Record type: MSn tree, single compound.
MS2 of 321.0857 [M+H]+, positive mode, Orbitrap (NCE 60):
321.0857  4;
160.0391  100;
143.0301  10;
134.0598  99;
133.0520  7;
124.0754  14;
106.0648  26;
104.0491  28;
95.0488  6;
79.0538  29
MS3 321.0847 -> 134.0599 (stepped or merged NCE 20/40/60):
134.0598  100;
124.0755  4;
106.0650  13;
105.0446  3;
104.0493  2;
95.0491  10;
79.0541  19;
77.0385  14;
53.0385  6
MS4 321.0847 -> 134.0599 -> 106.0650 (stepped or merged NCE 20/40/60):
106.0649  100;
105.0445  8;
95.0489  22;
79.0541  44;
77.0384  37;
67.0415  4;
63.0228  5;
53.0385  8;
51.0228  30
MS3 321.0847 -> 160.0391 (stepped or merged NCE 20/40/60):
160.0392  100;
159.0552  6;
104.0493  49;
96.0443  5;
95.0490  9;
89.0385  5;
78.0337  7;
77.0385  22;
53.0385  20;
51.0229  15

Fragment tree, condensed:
C16H12F3N2O2+ -(C8H4F3NO)-> C8H8NO+ -(CO)-> C7H8N+
C16H12F3N2O2+ -(C7H6F3N)-> C9H6NO2+
Q: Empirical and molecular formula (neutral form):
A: C16H11F3N2O2
Q: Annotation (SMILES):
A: Cc1ccc2oc(C(=O)Nc3ccc(C(F)(F)F)cc3)cc2n1
